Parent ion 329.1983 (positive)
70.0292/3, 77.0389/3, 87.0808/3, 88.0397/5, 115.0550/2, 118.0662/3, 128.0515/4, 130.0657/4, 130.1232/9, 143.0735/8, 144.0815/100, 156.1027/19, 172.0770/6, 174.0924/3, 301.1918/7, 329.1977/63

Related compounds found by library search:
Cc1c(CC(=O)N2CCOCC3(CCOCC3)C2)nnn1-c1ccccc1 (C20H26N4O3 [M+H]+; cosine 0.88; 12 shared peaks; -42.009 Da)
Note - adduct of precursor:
[M+H]+
Calc. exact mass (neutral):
328.1899
Possible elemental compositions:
C15H25FN4O3 (-0.1 ppm), C18H24N4O2 (+3.3 ppm), C10H29ClN8S (-4.3 ppm); 27 CHNOPSFCl formulas within 10 ppm
Formula:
C18H24N4O2
Elemental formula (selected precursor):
C18H25N4O2+
Identify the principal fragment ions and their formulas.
156.1027 C8H14NO2+; 130.1232 C7H16NO+; 88.0397 C3H6NO2+; 77.0389 C6H5+; 70.0292 C3H4NO+
Any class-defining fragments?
77.0389 = phenyl
Please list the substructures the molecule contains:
amide, benzene ring, morpholine
SMILES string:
Cc1c(CC(=O)N2CCOC(C(C)C)C2)nnn1-c1ccccc1
Instrument:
Bruker timsTOF Pro 2
Energy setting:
20/40/60 eV combined
Collision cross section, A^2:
186.2
